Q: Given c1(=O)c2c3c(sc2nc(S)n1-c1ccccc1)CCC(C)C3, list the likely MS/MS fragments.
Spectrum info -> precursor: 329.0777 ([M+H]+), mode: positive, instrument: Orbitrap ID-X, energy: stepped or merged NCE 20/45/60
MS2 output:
# Major
329.081,295.090 [C17H15N2OS+]
# Moderate
236.020 [C11H10NOS2+],194.063,136.021
# Minor
192.048,164.053,147.026,132.081,131.073,130.065,105.070
